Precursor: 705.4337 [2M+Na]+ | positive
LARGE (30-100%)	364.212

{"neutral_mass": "341.2216", "formula": "C19H27N5O", "fragments": "364.212 C19H27N5NaO+", "instrument": "Bruker timsTOF Pro 2", "collision_energy": "stepped 20/40/60 eV", "ccs": "257.4"}
